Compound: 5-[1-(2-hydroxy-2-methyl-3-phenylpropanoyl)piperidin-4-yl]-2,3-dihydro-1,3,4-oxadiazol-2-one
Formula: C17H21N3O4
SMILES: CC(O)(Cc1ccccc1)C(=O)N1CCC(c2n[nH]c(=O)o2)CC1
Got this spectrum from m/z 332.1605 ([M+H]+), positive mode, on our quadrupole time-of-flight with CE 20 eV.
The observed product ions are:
+++, 30-100%: m/z 196.0718 [C8H10N3O3+],170.0928 [C7H12N3O2+]
++, 5-30%: m/z 135.0807 [C9H11O+],332.1605 [C17H22N3O4+],168.0769 [C7H10N3O2+]
+, 0-5%: m/z 145.0652 [C10H9O+]
